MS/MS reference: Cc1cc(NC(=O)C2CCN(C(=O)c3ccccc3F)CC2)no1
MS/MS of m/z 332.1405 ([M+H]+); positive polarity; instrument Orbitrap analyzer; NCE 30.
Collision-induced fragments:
          m/z    intensidad
===========================
      123.024           100
      206.097            44
       99.055             9
      234.093             9
